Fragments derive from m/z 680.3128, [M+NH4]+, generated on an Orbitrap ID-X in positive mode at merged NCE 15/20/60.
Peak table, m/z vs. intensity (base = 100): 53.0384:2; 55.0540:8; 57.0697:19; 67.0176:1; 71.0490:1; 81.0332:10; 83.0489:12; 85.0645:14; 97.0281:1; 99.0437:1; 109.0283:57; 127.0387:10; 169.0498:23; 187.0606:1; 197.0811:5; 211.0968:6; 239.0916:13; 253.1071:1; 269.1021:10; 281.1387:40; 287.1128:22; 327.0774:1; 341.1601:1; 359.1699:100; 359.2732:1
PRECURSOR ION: C30H50NO16+
FRAGMENTS: 359.1699 C17H27O8+, 287.1128 C13H19O7+, 281.1387 C15H21O5+, 239.0916 C12H15O5+, 169.0498 C8H9O4+, 109.0283 C6H5O2+, 85.0645 C5H9O+, 57.0697 C4H9+
FORMULA: C30H46O16
RDBE: 8
CLASS: Saccharolipids
SMILES: O(C(C)=O)C1C(COC(=O)C(C)C)OC(COC(=O)CC(C)C)(OC2OC(COC(C)=O)C(O)C(O)C2OC(=O)C(C)=CC)C1O
